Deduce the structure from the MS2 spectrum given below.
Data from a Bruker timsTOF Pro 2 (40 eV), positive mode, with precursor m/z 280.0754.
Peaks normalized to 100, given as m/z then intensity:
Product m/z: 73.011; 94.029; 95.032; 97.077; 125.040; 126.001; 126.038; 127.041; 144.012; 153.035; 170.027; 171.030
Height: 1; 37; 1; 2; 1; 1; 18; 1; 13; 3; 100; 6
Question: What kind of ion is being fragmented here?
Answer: [M+H]+
Question: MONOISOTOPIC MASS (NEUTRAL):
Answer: 279.0678
Question: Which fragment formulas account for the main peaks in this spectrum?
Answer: 170.027 C7H8NO2S+, 144.012 C5H6NO2S+, 126.038 C6H8NS+, 94.029 C5H4NO+
Question: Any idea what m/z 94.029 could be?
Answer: C5H4NO+
Question: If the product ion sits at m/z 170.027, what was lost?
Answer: C5H6N2O
Question: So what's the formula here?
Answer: C12H13N3O3S
Question: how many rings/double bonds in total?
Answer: 8
Question: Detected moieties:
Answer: carboxylic acid, amide, thiazole
Question: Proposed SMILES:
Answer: c1ccc(C(=O)NC(C)c2nc(C)c(C(=O)O)s2)[nH]1
